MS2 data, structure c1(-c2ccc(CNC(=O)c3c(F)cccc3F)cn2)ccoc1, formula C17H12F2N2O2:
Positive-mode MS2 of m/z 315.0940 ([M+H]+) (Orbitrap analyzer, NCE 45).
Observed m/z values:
97.011 | 3%
130.065 | 48%
131.049 | 3%
131.073 | 2%
141.015 | 27%
146.060 | 3%
158.060 | 100%
159.068 | 4%
269.088 | 3%
287.099 | 7%
297.083 | 6%
315.094 | 48%
